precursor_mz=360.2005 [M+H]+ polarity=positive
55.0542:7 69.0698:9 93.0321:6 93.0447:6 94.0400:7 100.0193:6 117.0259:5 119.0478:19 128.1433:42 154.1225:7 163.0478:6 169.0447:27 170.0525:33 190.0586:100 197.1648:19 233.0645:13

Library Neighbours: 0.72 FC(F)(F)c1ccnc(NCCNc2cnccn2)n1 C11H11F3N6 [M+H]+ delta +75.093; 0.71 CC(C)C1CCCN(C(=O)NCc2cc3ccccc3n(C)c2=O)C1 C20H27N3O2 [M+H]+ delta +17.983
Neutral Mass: 359.1933
Formula: C16H24F3N5O
Fragments: 233.0645 C8H8F3N4O+; 197.1648 C11H21N2O+; 190.0586 C7H7F3N3+; 170.0525 C7H6F2N3+; 128.1433 C8H18N+; 119.0478 C6H5N3+; 69.0698 C5H9+; 55.0542 C4H7+
Groups: urea, pyrimidine, trifluoromethyl
Smiles: CC1(C)CCCN(C(=O)NCCNc2nccc(C(F)(F)F)n2)CC1
Name: 4,4-dimethyl-N-(2-{[4-(trifluoromethyl)pyrimidin-2-yl]amino}ethyl)azepane-1-carboxamide
Instrument: Orbitrap ID-X, MSn scans merged into one pseudo-MS2
Collision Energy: stepped or merged NCE 20/30/40/60
